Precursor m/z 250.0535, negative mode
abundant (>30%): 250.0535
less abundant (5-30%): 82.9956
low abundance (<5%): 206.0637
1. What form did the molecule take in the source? [M-H]-
2. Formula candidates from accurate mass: C7H14ClN5OS (+0.1 ppm), C7H13F4NO2S (+1.8 ppm), C12H13NO3S (-3.3 ppm), C6H12F3NO6 (-3.6 ppm); 9 CHNOPSFCl formulas within 5 ppm
3. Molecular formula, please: C12H13NO3S
4. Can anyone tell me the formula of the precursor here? C12H12NO3S-
5. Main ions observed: 206.0637 C11H12NOS-; 82.9956 C4H3S-
6. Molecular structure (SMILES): O=C(O)C1CC2CCC1N2C(=O)c1ccsc1
7. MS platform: Orbitrap ID-X
8. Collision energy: NCE 20
